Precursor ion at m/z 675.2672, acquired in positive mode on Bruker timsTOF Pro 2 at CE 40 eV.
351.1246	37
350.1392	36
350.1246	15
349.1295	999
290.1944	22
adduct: [2M+Na]+
formula: C16H23ClN2O3
